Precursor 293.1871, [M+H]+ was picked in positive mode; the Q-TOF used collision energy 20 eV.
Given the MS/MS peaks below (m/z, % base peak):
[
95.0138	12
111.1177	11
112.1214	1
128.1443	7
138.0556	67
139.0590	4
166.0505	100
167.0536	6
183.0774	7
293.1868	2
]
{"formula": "C16H24N2O3", "smiles": "CC1CCC(C)(NC(=O)C(C)NC(=O)c2ccoc2)CC1", "name": "N-(1,4-dimethylcyclohexyl)-2-[(furan-3-yl)formamido]propanamide"}
